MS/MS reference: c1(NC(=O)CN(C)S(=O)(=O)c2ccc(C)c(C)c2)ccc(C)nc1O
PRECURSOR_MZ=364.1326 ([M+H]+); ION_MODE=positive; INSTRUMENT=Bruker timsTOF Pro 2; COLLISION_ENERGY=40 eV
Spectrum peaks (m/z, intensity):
MZ;int;Annotation
212.075;7;C10H14NO2S+
169.032;58;C8H9O2S+
137.072;13;C7H9N2O+
133.077;6;C8H9N2+
125.071;4;C6H9N2O+
105.070;100;C8H9+
